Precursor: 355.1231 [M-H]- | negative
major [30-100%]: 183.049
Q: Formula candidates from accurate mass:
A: C18H20N4O2S (-0.9 ppm), C20H21ClN2O2 (+3.4 ppm), C10H19ClF2N8O2 (+4.6 ppm), C13H15F3N8O (-4.8 ppm), C12H25ClN4O4S (+5.3 ppm); 80 CHNOPSFCl formulas within 10 ppm
Q: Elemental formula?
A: C18H20N4O2S
Q: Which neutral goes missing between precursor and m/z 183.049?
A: C9H8N4
Q: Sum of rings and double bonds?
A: 11
Q: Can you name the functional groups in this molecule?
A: sulfonamide, benzene ring
Q: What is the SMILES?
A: CC(C)c1cccc(S(=O)(=O)Nc2cn(Cc3ccccc3)nn2)c1
Q: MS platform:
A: Bruker timsTOF Pro 2
Q: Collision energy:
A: 20 eV
Q: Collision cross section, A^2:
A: 199.5
